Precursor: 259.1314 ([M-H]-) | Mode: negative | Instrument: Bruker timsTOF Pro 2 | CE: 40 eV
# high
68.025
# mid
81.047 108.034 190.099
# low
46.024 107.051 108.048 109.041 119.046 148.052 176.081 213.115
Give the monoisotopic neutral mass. 260.1386
Ion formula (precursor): C12H15N6O-
Which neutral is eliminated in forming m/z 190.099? C2H3N3
What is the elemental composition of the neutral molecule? C12H16N6O
Canonical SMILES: Cc1[nH]ncc1C(=O)N1CCCC1Cn1ccnn1
